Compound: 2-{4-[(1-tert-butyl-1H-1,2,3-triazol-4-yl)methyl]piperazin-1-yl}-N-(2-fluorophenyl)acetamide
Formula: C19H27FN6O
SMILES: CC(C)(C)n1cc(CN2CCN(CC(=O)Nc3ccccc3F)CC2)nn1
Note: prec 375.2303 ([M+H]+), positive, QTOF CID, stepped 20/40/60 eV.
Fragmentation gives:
strong (>30%): 375.2315 [C19H28FN6O+]
medium (5-30%): 98.0844 [C5H10N2+] 319.1686 [C15H20FN6O+] 250.1357 [C13H17FN3O+] 124.0562 [C7H7FN+] 291.1622 111.0923 [C6H11N2+] 99.0919 [C5H11N2+]
CCS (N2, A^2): 197.5
